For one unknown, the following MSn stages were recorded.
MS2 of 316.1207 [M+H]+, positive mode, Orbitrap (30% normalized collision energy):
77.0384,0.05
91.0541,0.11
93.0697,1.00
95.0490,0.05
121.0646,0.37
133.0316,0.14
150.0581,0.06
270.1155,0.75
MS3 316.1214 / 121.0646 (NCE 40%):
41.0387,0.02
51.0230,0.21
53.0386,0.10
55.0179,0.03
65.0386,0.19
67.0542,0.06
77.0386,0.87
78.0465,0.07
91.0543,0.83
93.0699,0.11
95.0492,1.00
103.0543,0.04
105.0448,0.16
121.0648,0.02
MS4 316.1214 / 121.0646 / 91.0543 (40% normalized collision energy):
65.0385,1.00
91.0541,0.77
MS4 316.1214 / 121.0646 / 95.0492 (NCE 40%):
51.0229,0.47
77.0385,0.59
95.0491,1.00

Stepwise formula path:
C14H22NO5S+, minus C6H13NO4S gives C8H9O+, minus CH2O gives C7H7+
C14H22NO5S+, minus C6H13NO4S gives C8H9O+, minus C2H2 gives C6H7O+
{"formula": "C14H21NO5S", "smiles": "O=C(O)C1(C(=O)NCC2CCS(=O)(=O)C2)CC2(CCC2)C1"}
